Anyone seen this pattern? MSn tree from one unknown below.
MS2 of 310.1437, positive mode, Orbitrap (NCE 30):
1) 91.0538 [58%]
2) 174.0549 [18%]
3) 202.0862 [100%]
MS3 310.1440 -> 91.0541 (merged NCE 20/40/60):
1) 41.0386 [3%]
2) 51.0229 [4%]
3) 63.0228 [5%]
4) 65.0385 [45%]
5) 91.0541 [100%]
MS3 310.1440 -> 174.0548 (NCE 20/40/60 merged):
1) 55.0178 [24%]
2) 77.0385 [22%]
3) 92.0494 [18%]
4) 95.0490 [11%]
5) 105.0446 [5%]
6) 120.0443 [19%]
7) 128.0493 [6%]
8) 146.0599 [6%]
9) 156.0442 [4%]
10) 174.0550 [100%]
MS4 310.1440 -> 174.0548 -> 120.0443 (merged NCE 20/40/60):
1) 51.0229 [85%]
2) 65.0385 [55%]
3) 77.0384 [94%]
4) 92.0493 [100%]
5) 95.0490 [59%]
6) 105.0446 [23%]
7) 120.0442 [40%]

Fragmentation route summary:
C19H20NO3+ -(C12H13NO3)-> C7H7+
C19H20NO3+ -(C9H12O)-> C10H8NO2+ -(C3H2O)-> C7H6NO+
ADDUCT	[M+H]+
FORMULA	C19H19NO3
SMILES	O=c1c(CCCOCc2ccccc2)c(O)[nH]c2ccccc12
